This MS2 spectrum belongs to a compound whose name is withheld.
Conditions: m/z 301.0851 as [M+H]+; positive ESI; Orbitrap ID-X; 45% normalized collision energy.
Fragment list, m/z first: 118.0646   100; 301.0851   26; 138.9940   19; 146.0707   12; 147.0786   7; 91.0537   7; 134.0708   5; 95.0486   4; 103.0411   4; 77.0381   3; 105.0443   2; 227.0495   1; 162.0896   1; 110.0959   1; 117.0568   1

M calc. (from [M+H]+): 301.0851 - 1.0073 = 300.0778 Da
Taking C15H13ClN4O from the 25 candidates at 5 ppm (+0.1 ppm error, RDBE 11).
What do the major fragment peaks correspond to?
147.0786 C8H9N3+, loss of C7H5ClNO
146.0707 C8H8N3+, loss of C7H6ClNO
138.9940 C7H4ClO+, loss of C8H10N4
134.0708 C7H8N3+, loss of C8H6ClNO
118.0646 C8H8N+, loss of C7H6ClN3O
103.0411 C7H5N+, loss of C8H9ClN3O
91.0537 C7H7+, loss of C8H7ClN4O; benzyl/tropylium
Bond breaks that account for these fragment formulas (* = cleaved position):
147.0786 *Cc1ccc2c(c1)nnn2C
146.0707 *Cc1ccc2c(c1)nnn2C
138.9940 *C(=O)c1cccc(Cl)c1
134.0708 *c1ccc2c(c1)nnn2C
The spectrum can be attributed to 3-CHLORO-N-[(1-METHYL-1H-1,2,3-BENZOTRIAZOL-5-YL)METHYL]BENZAMIDE, C15H13ClN4O, Cn1nnc2cc(CNC(=O)c3cccc(Cl)c3)ccc21.
